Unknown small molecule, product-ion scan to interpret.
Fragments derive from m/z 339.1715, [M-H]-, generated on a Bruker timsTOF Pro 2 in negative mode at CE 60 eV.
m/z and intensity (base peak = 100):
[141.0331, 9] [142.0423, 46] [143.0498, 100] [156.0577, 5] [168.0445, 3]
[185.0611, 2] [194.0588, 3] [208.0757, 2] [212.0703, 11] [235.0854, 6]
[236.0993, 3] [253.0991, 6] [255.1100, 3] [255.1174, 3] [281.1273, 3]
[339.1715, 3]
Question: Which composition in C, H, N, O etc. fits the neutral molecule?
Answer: C20H24N2O3
Question: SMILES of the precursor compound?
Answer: c1ccc2c(O)c(C(=O)N3CCN(C4CCOCC4)CC3)ccc2c1
Question: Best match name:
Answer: 2-[4-(oxan-4-yl)piperazine-1-carbonyl]naphthalen-1-ol
